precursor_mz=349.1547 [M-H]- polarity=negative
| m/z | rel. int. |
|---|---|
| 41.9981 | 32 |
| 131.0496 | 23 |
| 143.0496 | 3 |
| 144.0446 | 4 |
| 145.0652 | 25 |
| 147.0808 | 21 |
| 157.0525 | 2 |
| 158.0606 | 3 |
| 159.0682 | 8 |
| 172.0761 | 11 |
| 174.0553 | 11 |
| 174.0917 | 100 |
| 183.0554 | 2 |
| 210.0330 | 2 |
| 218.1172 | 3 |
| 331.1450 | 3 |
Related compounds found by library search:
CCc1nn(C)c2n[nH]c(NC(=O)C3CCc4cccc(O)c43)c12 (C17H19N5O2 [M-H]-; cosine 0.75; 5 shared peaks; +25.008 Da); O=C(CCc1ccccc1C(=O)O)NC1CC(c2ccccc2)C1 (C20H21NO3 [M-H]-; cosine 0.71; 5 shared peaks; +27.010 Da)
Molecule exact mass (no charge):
350.1630
What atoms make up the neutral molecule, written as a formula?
C21H22N2O3
Fragment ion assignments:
174.0917 C11H12NO-, 147.0808 C10H11O-, 145.0652 C10H9O-, 131.0496 C9H7O-, 41.9981 CNO-
Can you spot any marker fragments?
41.9981 = cyanate
Top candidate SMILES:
NC(=O)c1ccccc1CCC(=O)N1Cc2ccc(O)cc2C2(CC2)C1
Which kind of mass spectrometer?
Orbitrap ID-X
CE:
45% (normalized)
